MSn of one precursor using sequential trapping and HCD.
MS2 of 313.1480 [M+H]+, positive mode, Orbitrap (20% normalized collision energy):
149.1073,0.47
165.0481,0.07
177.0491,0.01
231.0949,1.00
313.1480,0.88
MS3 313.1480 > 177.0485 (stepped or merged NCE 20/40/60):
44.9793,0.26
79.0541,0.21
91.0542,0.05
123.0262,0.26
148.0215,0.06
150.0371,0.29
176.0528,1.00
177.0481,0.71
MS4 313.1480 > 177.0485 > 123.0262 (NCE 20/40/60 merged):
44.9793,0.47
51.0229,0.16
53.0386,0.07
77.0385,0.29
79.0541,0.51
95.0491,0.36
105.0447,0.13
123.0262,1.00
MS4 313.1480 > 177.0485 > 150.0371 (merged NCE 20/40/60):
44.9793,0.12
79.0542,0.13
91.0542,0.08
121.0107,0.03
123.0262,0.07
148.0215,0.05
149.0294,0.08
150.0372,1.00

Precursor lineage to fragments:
C17H21N4S+ -(C8H12N2)-> C9H9N2S+ -(C2H2N2)-> C7H7S+
C17H21N4S+ -(C8H12N2)-> C9H9N2S+ -(CHN)-> C8H8NS+
Q: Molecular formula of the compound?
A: C17H20N4S
Q: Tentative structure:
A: Cc1cccc2sc(N3CCCCC3c3cnn(C)c3)nc12
